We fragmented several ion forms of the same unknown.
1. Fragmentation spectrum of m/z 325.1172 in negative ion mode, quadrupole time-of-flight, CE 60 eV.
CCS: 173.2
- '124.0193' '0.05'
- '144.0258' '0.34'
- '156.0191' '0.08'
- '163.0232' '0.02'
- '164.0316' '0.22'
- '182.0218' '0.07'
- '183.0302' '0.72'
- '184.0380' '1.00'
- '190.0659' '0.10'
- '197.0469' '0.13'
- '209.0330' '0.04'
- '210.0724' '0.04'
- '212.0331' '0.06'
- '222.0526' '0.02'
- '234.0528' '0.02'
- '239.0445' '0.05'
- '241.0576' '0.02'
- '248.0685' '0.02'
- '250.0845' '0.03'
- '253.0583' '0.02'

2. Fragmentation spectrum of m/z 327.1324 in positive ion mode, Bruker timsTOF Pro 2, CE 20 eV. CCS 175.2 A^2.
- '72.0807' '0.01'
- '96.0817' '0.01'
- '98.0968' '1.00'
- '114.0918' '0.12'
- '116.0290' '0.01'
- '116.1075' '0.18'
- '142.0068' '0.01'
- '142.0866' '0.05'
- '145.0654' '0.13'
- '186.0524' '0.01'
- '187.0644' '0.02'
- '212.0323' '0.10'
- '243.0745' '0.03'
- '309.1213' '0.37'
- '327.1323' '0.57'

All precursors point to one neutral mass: 326.1245 from 325.1172 as [M-H]-, 326.1251 from 327.1324 as [M+H]+.
1. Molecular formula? C16H17F3N2O2
2. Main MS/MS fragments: from the [M-H]- precursor, 184.0380 C9H5F3N-; 183.0302 C9H4F3N-; 182.0218 C9H3F3N-; 164.0316 C9H4F2N-; 144.0258 C9H3FN-
3. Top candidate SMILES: c1c(C(=O)N(C)C2CCCC2O)[nH]c2cc(C(F)(F)F)ccc12
